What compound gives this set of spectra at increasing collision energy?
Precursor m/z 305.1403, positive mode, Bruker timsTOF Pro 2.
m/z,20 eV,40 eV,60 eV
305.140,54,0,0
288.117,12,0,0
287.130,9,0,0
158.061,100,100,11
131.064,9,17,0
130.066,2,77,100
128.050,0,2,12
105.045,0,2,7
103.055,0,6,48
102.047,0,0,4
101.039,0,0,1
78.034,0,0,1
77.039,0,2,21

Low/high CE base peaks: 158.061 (C10H8NO+) / 130.066 (C9H8N+).
{"adduct": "[M+H]+", "fragments": "158.061 C10H8NO+; 130.066 C9H8N+; 128.050 C9H6N+; 77.039 C6H5+", "formula": "C18H16N4O", "smiles": "c12cccc(C(=O)NCc3cn4ccccc4n3)c1ccn2C"}
